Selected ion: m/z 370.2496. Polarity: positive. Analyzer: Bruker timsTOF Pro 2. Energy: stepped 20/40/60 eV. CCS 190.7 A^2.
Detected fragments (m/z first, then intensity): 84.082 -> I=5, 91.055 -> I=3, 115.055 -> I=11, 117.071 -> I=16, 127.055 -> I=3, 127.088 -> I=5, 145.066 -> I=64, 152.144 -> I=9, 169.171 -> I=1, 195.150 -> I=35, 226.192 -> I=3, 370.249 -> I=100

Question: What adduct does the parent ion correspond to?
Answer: [M+H]+
Question: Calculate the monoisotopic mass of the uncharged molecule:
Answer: 369.2416
Question: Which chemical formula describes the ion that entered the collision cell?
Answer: C22H32N3O2+
Question: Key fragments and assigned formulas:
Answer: 195.150 C11H19N2O+; 145.066 C10H9O+; 117.071 C9H9+
Question: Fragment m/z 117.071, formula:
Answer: C9H9+
Question: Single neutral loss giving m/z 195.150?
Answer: C11H13NO
Question: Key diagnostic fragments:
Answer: 84.082 = tetrahydropyridinium (piperidine type)
Question: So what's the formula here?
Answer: C22H31N3O2
Question: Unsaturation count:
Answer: 9
Question: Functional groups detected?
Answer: tertiary amine, urea, benzene ring, piperidine, furan
Question: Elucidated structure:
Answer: CC(c1cc2ccccc2o1)N(C)C(=O)NC1CCN(C2CCCC2)CC1
